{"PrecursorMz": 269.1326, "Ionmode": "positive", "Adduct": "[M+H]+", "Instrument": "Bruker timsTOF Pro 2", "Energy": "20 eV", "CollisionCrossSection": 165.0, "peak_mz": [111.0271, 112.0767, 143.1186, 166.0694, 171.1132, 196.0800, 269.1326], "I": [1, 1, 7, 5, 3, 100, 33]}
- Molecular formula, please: C13H20N2O2S
- Enter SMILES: CNC(=O)CCN1CC(C)OC(c2ccsc2)C1
